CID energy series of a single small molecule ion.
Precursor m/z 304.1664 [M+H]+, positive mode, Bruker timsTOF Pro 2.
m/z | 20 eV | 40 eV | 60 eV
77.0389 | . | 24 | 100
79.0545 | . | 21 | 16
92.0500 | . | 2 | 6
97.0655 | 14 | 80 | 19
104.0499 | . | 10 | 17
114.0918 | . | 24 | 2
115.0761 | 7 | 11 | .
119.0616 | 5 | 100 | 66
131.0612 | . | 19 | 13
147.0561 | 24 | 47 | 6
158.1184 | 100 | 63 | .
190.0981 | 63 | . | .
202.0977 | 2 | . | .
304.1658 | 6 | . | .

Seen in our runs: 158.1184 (C8H16NO2+) tops the low-energy scan, 77.0389 (C6H5+) tops the high-energy scan.
Interpreted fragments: 190.0981 C10H12N3O+, 158.1184 C8H16NO2+, 147.0561 C8H7N2O+, 131.0612 C8H7N2+, 119.0616 C7H7N2+, 115.0761 C6H11O2+, 114.0918 C6H12NO+, 104.0499 C7H6N+. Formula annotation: C16H21N3O3. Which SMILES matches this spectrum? CN(Cc1nc(-c2ccccc2)no1)C1(CO)CCOCC1.
